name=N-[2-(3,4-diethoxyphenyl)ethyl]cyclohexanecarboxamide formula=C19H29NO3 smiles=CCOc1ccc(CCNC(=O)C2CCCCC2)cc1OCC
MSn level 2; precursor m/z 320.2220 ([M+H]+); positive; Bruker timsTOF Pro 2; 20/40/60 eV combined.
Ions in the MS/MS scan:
MZ  Height
83.086  274
91.055  327
119.050  192
137.060  489
165.092  389
193.123  1000
210.149  416
320.222  243
